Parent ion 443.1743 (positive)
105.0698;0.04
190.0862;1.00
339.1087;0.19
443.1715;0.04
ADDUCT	[M+H]+
FORMULA	C22H26N4O4S
RDBE	12
SMILES	O=C(NCCN1c2ccccc2N(C2CC2)S1(=O)=O)c1ccc(N2CCOCC2)cc1
NAME	N-[2-(3-cyclopropyl-2,2-dioxo-1,3-dihydro-2lambda6,1,3-benzothiadiazol-1-yl)ethyl]-4-(morpholin-4-yl)benzamide
INSTRUMENT	Orbitrap ID-X
COLLISION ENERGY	NCE 45%
